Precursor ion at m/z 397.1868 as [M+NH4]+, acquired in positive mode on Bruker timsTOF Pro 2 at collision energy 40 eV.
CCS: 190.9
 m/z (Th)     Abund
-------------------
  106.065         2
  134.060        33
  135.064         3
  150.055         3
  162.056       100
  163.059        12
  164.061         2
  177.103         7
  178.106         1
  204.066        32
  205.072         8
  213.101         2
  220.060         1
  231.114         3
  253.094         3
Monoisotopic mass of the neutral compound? 379.1532. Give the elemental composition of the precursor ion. C21H25N4O4+. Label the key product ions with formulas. 231.114 C13H15N2O2+, 204.066 C11H10NO3+, 177.103 C10H13N2O+, 162.056 C9H8NO2+, 150.055 C8H8NO2+, 134.060 C8H8NO+. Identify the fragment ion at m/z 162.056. C9H8NO2+. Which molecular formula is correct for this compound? C21H21N3O4. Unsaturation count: 13. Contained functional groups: amide, lactam, benzene ring. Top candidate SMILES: O=C(CCN1C(=O)COc2ccccc21)Nc1cccc(N2CCCC2=O)c1.
